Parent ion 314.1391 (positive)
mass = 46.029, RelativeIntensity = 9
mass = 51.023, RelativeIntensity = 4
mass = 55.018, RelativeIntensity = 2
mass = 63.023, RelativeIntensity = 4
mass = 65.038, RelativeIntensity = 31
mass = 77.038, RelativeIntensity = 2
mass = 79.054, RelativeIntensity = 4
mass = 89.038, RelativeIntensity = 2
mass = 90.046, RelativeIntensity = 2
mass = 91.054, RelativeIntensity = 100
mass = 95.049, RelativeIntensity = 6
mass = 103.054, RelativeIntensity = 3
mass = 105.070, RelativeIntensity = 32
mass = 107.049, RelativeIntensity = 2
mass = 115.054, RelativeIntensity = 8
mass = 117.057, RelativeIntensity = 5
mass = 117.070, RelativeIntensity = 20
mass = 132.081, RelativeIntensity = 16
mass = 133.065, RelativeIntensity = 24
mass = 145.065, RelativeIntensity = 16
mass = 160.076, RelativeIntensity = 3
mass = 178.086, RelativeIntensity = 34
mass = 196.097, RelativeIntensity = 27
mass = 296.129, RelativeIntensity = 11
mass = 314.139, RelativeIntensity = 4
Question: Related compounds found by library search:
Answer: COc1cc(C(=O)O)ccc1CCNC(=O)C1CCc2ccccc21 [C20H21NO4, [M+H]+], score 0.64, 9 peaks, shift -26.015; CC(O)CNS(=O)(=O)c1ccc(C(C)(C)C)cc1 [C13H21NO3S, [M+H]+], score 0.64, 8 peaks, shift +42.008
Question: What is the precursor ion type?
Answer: [M+H]+
Question: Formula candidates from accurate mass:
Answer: C11H19N7O2S (-0.9 ppm), C11H25ClN3O3P (-1.2 ppm), C18H19NO4 (+1.3 ppm), C16H21F2NOS (+2.0 ppm), C13H20ClN5O2 (+4.1 ppm); 16 CHNOPSFCl formulas within 5 ppm
Question: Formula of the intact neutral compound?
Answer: C18H19NO4
Question: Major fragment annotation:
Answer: 196.097 C10H14NO3+; 178.086 C10H12NO2+; 133.065 C9H9O+; 105.070 C8H9+; 91.054 C7H7+
Question: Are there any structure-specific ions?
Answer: 91.054 = benzyl/tropylium
Question: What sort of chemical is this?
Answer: Phenylpropanoids and polyketides > Phenylpropanoic acids
Question: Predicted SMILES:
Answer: O=C(O)C(Cc1ccccc1)CN(O)C(=O)Cc1ccccc1
Question: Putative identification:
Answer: CPA inhibitor
Question: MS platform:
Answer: Orbitrap ID-X, MSn scans merged into one pseudo-MS2
Question: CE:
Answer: stepped or merged NCE 15/20/40/60
